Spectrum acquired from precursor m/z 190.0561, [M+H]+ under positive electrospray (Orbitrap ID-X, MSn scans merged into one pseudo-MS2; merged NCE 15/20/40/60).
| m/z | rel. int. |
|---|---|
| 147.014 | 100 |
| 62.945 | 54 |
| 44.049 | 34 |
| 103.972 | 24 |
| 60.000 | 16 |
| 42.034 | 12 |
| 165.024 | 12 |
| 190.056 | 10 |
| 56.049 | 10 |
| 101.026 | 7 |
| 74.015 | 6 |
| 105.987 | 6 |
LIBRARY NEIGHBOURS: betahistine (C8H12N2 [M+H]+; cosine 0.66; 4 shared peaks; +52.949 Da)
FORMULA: C6H12N3PS
FRAGMENTS: 147.014 C4H8N2PS+, 105.987 C2H5NPS+, 103.972 C2H3NPS+, 44.049 C2H6N+, 42.034 C2H4N+
CLASS: Organic thiophosphoric acids and derivatives
SMILES: S=P(N1CC1)(N1CC1)N1CC1
NAME: thiotepa
